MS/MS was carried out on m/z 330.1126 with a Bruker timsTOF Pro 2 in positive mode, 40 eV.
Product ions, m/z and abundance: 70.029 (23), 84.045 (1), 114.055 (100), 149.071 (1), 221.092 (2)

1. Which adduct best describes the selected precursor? [M+H]+
2. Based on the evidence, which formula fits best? C13H19N3O5S
3. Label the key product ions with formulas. 114.055 C5H8NO2+, 70.029 C3H4NO+
4. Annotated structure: CN(C)S(=O)(=O)Nc1cccc(OC(=O)N2CCOCC2)c1
